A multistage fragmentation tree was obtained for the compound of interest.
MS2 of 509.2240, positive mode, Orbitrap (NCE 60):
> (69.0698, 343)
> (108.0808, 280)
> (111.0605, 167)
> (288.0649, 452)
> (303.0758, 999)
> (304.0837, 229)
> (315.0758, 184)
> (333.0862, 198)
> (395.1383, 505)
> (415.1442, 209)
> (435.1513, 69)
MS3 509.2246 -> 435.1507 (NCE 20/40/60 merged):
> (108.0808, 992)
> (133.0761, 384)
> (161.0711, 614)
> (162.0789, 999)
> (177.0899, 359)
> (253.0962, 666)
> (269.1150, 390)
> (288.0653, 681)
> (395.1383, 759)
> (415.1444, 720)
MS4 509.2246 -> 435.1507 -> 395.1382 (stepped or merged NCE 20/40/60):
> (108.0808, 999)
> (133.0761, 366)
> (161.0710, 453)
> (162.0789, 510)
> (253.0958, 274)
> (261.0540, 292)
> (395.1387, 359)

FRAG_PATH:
C24H32ClF2N6O2+ -(C4H10O)-> C20H22ClF2N6O+ -(F2H2)-> C20H20ClN6O+
adduct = [M+H]+
formula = C24H31ClF2N6O2
smiles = CC1CN(c2ncc(Cl)c(Nc3ccc4c(c3)n(CCC(C)(C)O)c(=O)n4C)n2)CC(C)C1(F)F
